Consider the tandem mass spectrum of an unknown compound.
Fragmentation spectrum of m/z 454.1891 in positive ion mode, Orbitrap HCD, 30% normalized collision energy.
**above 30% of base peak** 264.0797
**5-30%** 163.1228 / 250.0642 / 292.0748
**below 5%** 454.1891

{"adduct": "[M+H]+", "formula": "C23H27N5O3S", "smiles": "CCc1cnc2c(c1SCC(=O)N1CCN(c3ccccc3)CC1)c(=O)n(C)c(=O)n2C"}
